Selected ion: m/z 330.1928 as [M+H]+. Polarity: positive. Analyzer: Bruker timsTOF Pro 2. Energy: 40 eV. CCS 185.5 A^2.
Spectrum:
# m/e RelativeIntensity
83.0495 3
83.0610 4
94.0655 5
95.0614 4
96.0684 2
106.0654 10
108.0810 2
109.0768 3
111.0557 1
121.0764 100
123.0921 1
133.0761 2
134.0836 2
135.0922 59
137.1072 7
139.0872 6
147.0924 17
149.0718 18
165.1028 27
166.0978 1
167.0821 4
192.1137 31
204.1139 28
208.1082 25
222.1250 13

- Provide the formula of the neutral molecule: C17H23N5O2
- Inferred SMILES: CN(C)c1ccnc(C(=O)NC2CCOC(c3cncn3C)C2)c1
